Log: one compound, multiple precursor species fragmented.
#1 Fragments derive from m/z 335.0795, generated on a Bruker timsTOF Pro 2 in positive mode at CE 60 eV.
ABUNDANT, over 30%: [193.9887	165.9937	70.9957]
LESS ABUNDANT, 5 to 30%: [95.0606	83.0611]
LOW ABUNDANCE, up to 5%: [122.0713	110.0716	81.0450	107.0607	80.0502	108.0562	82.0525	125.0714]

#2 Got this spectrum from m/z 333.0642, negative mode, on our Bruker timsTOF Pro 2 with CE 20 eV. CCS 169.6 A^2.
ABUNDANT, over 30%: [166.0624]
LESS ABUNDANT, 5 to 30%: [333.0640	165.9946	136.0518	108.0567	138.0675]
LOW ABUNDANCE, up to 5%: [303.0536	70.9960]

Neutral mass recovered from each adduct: 334.0722 from 335.0795 as [M+H]+; 334.0715 from 333.0642 as [M-H]-.
Formula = C12H13F3N4O2S
Fragments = from the [M+H]+ precursor, 193.9887 C6H3F3NOS+; 165.9937 C5H3F3NS+; 122.0713 C6H8N3+; 95.0606 C5H7N2+; 83.0611 C4H7N2+
Smiles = n1ccc(C(CO)NC(=O)c2sc(C(F)(F)F)nc2C)n1C
Name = N-[2-hydroxy-1-(1-methyl-1H-pyrazol-5-yl)ethyl]-4-methyl-2-(trifluoromethyl)-1,3-thiazole-5-carboxamide
